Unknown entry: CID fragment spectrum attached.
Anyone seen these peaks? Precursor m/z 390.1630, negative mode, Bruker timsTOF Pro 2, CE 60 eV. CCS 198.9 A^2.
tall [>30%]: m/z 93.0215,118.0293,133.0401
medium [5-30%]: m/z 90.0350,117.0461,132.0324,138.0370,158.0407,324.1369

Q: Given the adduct [M-H]-, what is the neutral mass? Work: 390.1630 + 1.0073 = 391.1703 Da.
Formula: C20H23F2N3O3, -1.2 ppm, RDBE 10 (one of 100 candidates at 10 ppm).
Breaking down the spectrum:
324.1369 C18H18N3O3-, loss of C2H4F2
133.0401 C7H5N2O-, loss of C13H17F2NO2
132.0324 C7H4N2O-, loss of C13H18F2NO2
118.0293 C7H4NO-, loss of C13H18F2N2O2
117.0461 C7H5N2-, loss of C13H17F2NO3
93.0215 C5H3NO-, loss of C15H19F2N2O2
90.0350 C6H4N-, loss of C14H18F2N2O3
Name: 2-(2,2-difluoroethoxy)-N-{2-[4-(hydroxymethyl)piperidin-1-yl]phenyl}pyridine-4-carboxamide; Formula: C20H23F2N3O3; SMILES: O=C(Nc1ccccc1N1CCC(CO)CC1)c1ccnc(OCC(F)F)c1
